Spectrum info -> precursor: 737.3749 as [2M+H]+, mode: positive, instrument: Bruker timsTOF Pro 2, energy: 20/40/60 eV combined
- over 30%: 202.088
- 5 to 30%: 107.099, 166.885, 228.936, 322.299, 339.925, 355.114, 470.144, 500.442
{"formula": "C20H24N4O3"}
